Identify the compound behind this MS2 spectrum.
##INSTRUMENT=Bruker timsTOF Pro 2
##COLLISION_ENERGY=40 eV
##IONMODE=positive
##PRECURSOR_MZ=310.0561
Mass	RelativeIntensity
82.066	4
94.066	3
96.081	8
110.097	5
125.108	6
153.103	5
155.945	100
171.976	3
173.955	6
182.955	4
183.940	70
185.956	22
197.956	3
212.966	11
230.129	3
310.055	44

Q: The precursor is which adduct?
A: [M+H]+
Q: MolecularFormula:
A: C13H16BrN3O
Q: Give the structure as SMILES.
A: CN1CC2CN(C(=O)c3ncccc3Br)CC2C1
